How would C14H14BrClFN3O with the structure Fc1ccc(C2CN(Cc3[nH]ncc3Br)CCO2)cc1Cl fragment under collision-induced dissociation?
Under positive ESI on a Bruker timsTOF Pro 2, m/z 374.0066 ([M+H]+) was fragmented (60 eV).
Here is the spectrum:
```text
148.058 100
79.031 85
158.954 79 C4H4BrN2+
156.003 68 C7H4ClFN+
176.967 56
171.056 23
```
